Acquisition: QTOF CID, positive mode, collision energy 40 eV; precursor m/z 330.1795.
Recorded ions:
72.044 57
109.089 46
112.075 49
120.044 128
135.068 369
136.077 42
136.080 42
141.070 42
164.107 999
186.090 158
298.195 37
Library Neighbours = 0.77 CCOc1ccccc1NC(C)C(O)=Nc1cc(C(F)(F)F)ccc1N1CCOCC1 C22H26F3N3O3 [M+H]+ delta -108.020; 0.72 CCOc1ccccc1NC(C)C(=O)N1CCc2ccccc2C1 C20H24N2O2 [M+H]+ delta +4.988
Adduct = [M+Na]+
Formula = C16H25N3O3
Fragments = 164.107 C10H14NO+, 135.068 C8H9NO+, 120.044 C7H6NO+, 109.089 C7H11N+, 72.044 C3H6NO+
Smiles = CCOc1ccccc1NC(C)C(=O)NC(=O)NC(C)(C)C
